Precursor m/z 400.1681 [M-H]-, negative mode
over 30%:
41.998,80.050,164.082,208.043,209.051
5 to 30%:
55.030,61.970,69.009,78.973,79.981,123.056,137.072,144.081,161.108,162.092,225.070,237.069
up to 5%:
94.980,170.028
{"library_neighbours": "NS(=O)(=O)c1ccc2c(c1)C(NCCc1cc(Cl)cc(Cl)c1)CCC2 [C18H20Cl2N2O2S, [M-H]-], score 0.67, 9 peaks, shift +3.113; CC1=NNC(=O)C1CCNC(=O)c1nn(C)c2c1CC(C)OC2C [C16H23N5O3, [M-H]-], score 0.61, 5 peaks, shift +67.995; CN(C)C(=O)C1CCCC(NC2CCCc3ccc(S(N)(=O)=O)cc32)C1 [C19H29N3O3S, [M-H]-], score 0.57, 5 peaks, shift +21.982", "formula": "C21H27N3O3S", "precursor_ion": "C21H26N3O3S-", "smiles": "CN(C)C(=O)c1cccc(CCNC2CCCc3ccc(S(N)(=O)=O)cc32)c1", "instrument": "Orbitrap ID-X", "collision_energy": "NCE 60%"}
